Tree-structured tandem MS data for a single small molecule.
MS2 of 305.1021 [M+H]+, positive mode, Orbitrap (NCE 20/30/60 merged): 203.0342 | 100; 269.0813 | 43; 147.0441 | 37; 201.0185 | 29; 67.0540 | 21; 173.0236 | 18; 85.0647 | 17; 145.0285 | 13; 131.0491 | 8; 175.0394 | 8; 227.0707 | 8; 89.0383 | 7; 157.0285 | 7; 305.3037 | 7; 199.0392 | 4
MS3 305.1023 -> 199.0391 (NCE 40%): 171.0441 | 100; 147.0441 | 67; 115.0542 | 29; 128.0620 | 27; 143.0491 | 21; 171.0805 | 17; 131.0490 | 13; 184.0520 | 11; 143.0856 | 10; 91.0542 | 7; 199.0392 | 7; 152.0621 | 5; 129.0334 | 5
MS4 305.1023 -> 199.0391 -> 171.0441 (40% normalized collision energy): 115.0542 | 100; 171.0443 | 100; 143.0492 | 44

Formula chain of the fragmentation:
C16H17O6+ -(C4H10O3)-> C12H7O3+ -(CO)-> C11H7O2+
1. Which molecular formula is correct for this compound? C16H16O6
2. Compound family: Coumarins and derivatives / Furanocoumarins
3. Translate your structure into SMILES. CC(C)(O)C(O)COc1c2occc2cc2ccc(=O)oc12
4. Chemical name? Heraclenol
5. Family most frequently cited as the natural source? Rutaceae
